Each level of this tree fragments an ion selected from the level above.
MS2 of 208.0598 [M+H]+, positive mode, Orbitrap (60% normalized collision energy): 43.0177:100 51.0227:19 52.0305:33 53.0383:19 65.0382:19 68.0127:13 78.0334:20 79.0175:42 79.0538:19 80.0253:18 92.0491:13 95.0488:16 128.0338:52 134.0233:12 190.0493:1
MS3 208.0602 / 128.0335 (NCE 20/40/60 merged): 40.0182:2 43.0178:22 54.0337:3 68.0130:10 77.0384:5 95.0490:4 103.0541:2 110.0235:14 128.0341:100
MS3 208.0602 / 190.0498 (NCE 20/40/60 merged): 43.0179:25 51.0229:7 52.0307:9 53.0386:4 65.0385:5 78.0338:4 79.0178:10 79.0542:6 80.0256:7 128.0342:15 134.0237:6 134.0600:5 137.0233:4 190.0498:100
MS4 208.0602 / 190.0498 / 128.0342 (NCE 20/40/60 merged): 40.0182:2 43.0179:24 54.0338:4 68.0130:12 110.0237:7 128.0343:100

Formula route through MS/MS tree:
C10H10NO4+, minus H2O gives C10H8NO3+
- Molecular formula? C10H9NO4
- Enter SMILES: Cc1cc(-c2oc(C)cc2C(=O)O)no1
